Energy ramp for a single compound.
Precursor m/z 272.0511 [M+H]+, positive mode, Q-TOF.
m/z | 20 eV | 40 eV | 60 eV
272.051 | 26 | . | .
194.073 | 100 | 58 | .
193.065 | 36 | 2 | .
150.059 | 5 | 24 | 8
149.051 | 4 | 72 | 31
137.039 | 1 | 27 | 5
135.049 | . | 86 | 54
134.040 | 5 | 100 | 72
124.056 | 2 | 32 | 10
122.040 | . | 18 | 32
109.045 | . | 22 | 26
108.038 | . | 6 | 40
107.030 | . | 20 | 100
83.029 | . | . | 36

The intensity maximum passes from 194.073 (C9H9FN3O+) at low energy to 107.030 (C7H4F+) at high energy.
Q: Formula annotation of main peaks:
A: 194.073 C9H9FN3O+, 193.065 C9H8FN3O+, 150.059 C8H7FN2+, 149.051 C8H6FN2+, 109.045 C7H6F+, 108.038 C7H5F+, 107.030 C7H4F+
Q: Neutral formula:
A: C10H10FN3O3S
Q: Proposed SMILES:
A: Cc1ccc(F)cc1-c1nnc(NS(C)(=O)=O)o1
